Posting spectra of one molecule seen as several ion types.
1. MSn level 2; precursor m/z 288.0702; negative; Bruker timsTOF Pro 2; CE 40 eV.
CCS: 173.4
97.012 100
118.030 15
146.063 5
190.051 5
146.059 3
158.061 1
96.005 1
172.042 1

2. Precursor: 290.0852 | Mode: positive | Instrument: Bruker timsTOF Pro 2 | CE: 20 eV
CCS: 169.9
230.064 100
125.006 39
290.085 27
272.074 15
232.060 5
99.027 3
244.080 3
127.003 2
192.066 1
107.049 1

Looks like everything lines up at 289.0775 from 288.0702 as [M-H]-; 289.0779 from 290.0852 as [M+H]+ neutral.
Q: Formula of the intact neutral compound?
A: C15H15NO3S
Q: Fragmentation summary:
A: from the [M-H]- precursor, 190.051 C10H8NO3-, 118.030 C7H4NO-, 97.012 C5H5S-
Q: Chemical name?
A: 3-[4-(5-methylthiophene-2-amido)phenyl]propanoic acid
Q: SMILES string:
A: Cc1ccc(C(=O)Nc2ccc(CCC(=O)O)cc2)s1
